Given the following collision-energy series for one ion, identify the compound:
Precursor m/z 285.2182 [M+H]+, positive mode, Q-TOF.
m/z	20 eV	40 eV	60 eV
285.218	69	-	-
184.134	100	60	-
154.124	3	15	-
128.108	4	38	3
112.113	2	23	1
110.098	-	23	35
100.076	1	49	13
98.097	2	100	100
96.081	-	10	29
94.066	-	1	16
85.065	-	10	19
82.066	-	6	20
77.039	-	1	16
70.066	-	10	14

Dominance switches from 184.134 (C10H18NO2+) to 98.097 (C6H12N+) across the collision energy range.
Fragments	184.134 C10H18NO2+, 154.124 C9H16NO+, 128.108 C7H14NO+, 112.113 C7H14N+, 110.098 C7H12N+, 100.076 C5H10NO+, 98.097 C6H12N+, 96.081 C6H10N+
Formula	C15H28N2O3
Smiles	CN1C2(CCC2)COCC1(CO)CNCC1(O)CCC1
Name	1-[({[6-(hydroxymethyl)-5-methyl-8-oxa-5-azaspiro[3.5]nonan-6-yl]methyl}amino)methyl]cyclobutan-1-ol
